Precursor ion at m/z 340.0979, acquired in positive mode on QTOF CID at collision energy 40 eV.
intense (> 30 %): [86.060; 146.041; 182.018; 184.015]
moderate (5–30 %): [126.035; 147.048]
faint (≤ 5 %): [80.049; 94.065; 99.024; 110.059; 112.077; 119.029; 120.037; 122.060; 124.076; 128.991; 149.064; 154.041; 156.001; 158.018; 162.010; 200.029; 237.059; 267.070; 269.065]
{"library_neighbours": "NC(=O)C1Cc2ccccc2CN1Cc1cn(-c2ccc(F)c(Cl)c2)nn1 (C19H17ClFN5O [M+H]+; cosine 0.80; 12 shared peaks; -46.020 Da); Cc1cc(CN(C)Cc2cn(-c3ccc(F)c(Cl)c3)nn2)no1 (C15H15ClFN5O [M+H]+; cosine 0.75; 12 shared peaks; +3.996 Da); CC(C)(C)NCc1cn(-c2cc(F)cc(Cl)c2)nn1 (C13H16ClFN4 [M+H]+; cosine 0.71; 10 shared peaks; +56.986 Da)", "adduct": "[M+H]+", "candidate_formulas": "C14H15ClFN5O2 (+2.3 ppm), C22H13NO3 (+3.2 ppm), C14H17N3O5S (+5.1 ppm), C9H21ClF2N3O4P (-5.9 ppm), C7H20ClF2N7S2 (+8.3 ppm); 83 CHNOPSFCl formulas within 10 ppm", "formula": "C14H15ClFN5O2", "groups": "amide; tertiary amine; benzene ring; morpholine; aryl fluoride; aryl chloride", "smiles": "NC(=O)C1COCCN1Cc1cn(-c2ccc(F)c(Cl)c2)nn1", "name": "4-{[1-(3-chloro-4-fluorophenyl)-1H-1,2,3-triazol-4-yl]methyl}morpholine-3-carboxamide"}
